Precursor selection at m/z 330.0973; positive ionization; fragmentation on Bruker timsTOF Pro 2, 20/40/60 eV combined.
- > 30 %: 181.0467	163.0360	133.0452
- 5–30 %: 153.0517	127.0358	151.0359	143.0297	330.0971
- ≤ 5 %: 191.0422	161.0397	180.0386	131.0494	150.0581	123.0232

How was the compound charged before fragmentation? [M+H]+. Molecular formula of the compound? C15H17F2NO3S. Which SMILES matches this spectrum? CC1(NC(=O)C2CC2c2cccc(F)c2F)CCS(=O)(=O)C1. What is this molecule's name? 2-(2,3-difluorophenyl)-N-(3-methyl-1,1-dioxo-1lambda6-thiolan-3-yl)cyclopropane-1-carboxamide.
